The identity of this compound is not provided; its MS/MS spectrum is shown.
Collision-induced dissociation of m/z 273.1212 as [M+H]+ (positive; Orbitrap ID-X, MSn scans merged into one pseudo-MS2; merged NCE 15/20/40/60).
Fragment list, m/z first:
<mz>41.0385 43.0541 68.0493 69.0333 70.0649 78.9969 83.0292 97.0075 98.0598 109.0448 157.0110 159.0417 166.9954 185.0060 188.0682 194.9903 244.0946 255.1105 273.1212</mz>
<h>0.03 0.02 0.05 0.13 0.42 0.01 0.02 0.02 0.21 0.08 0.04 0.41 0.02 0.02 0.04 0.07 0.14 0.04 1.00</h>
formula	C13H15F3N2O
smiles	c1cc(CNC(=O)C2CCNC2)cc(C(F)(F)F)c1
